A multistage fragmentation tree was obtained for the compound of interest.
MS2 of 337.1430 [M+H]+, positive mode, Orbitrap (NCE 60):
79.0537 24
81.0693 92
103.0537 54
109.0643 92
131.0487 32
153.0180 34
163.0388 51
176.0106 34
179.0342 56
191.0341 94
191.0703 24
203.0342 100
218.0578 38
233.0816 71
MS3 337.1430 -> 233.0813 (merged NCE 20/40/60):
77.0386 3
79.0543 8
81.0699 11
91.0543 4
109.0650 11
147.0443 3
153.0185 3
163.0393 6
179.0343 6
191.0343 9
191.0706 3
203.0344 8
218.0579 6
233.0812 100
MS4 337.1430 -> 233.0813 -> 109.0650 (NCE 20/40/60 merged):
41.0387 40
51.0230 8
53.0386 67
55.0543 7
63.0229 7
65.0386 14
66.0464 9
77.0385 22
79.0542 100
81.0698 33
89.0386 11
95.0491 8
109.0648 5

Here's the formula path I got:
C21H21O4+ -(C8H8)-> C13H13O4+ -(C6H4O3)-> C7H9O+
{"formula": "C21H20O4", "class": "Phenylpropanoids and polyketides > Flavonoids > Pyranoflavonoids", "smiles": "C12c3c(cc(OC)c4c3OC(c3ccccc3)CC4=O)OC1C2(C)C"}
